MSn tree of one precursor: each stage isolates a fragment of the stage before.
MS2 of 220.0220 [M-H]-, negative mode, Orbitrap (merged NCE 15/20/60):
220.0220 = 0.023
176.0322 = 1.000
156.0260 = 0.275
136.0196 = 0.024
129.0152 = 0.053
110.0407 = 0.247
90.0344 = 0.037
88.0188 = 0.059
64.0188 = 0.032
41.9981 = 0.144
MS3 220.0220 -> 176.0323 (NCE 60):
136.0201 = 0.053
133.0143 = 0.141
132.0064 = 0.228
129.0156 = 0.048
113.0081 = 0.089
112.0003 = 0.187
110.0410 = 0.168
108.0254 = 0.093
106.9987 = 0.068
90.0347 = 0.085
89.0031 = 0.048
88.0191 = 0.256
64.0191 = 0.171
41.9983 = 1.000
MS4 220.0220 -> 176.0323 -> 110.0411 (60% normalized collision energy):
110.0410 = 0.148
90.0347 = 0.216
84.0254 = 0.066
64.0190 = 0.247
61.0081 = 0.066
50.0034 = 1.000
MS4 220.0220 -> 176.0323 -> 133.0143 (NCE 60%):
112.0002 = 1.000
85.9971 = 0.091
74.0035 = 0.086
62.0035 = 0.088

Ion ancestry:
C8H5F3NO3- -(CO2)-> C7H5F3NO- -(C2H3O)-> C5H2F3N-
Assigned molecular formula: C8H6F3NO3
What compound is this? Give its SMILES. O=C(O)Cn1cc(C(F)(F)F)ccc1=O
